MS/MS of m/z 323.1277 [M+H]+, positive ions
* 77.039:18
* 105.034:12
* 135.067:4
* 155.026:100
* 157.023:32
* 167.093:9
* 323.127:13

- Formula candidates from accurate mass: C11H20FN4O4P (-0.6 ppm), C15H19ClN4O2 (+2.4 ppm), C8H21F3N6S2 (-5.3 ppm), C13H18ClF3N4 (+10.0 ppm); 58 CHNOPSFCl formulas within 10 ppm
- Anyone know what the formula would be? C15H19ClN4O2
- What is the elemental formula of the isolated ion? C15H20ClN4O2+
- Propose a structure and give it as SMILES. COc1ccc(CN2CC(OC)CC2c2ncn[nH]2)cc1Cl
- Instrument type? Bruker timsTOF Pro 2
- CE: stepped 20/40/60 eV
- Collision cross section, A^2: 174.3
